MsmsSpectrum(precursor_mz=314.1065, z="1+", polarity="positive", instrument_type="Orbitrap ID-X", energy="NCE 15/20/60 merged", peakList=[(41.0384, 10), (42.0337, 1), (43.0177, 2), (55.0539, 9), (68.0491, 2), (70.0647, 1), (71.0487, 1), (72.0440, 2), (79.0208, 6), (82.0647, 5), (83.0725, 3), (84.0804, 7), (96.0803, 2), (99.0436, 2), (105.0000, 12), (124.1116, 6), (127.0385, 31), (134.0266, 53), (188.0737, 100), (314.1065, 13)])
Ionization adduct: [M+H]+
What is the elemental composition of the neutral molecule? C14H19NO5S
Canonical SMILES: Cc1cc(OC2CCN(S(=O)(=O)C3CC3)CC2)cc(=O)o1
